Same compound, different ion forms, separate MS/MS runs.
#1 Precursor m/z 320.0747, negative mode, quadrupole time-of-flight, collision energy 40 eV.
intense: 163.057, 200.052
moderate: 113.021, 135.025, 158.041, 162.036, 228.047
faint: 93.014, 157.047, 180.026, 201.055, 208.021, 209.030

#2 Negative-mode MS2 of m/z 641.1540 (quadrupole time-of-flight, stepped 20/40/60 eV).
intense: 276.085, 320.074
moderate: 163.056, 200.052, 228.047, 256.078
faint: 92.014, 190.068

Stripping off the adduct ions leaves 321.0820 from 320.0747 as [M-H]-; 321.0806 from 641.1540 as [2M-H]-.
formula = C16H13F2NO4
fragments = from the [M-H]- precursor, 228.047 C13H7FNO2-, 162.036 C9H5FNO-, 113.021 C6H3F2-
smiles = Fc1cc(F)ccc1C1(NC(=O)c2cc(C(=O)O)co2)CCC1
